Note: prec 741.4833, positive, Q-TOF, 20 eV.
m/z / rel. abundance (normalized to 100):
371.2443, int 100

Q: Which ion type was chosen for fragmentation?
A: [2M+H]+
Q: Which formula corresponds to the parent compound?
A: C21H30N4O2
Q: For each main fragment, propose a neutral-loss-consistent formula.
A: 371.2443 C21H31N4O2+
Q: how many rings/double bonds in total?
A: 9
